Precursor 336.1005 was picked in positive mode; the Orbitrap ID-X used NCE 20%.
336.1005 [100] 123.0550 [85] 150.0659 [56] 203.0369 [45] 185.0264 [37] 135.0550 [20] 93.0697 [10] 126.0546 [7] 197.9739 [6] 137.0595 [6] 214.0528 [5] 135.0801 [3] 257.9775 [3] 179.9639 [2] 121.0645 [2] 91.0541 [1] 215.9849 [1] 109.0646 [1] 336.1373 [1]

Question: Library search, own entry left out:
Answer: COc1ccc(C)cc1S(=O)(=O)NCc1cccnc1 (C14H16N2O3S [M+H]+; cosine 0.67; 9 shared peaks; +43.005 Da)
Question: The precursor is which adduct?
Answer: [M+H]+
Question: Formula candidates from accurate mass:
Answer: C9H20Cl2FN5O3 (+1.5 ppm), C10H17F4N3O3S (+1.6 ppm), C18H14ClN5 (-1.6 ppm), C15H17N3O4S (-2.2 ppm); 37 CHNOPSFCl formulas within 5 ppm
Question: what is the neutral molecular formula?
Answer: C15H17N3O4S
Question: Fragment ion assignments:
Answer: 214.0528 C9H12NO3S+, 185.0264 C8H9O3S+, 150.0659 C7H8N3O+, 135.0550 C7H7N2O+, 123.0550 C6H7N2O+, 93.0697 C7H9+
Question: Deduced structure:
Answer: COc1ccc(C)cc1S(=O)(=O)N1CCc2nc[nH]c(=O)c2C1
